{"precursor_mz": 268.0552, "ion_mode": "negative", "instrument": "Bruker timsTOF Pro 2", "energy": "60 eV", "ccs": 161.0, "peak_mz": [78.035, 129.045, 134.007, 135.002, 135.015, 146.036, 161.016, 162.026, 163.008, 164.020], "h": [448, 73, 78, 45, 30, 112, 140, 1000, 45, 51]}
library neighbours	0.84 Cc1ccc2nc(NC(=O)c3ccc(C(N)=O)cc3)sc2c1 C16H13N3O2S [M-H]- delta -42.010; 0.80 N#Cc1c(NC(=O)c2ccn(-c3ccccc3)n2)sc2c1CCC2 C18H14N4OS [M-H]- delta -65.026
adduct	[M-H]-
formula	C14H11N3OS
fragments	162.026 C8H6N2S-; 161.016 C8H5N2S-; 78.035 C5H4N-
groups	amide; benzene ring; pyridine; thiazole
smiles	Cc1ccc2nc(NC(=O)c3ccncc3)sc2c1
